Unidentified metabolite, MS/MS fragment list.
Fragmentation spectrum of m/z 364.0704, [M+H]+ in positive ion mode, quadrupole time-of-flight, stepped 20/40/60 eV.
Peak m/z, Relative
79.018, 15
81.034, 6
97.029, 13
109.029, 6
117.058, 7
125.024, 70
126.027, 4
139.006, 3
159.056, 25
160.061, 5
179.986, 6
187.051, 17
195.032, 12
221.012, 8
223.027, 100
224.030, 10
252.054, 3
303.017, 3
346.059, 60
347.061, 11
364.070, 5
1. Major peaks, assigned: 346.059 C16H13ClN3O4+, 223.027 C10H8ClN2O2+, 195.032 C9H8ClN2O+, 187.051 C10H7N2O2+, 159.056 C9H7N2O+, 125.024 C6H5O3+, 97.029 C5H5O2+, 79.018 C5H3O+
2. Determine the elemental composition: C16H14ClN3O5
3. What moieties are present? carboxylic acid, amide, urea, benzene ring, furan, aryl chloride
4. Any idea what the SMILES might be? O=C(NCc1ccc(C(=O)O)o1)c1ccc(Cl)c(N2CCNC2=O)c1
